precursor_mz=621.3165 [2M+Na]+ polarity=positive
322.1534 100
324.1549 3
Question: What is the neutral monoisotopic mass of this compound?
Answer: 299.1634
Question: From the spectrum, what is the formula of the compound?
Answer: C17H21N3O2
Question: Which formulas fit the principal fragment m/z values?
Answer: 322.1534 C17H21N3NaO2+
Question: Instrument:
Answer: Bruker timsTOF Pro 2
Question: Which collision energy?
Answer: 60 eV
Question: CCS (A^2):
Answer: 237.1
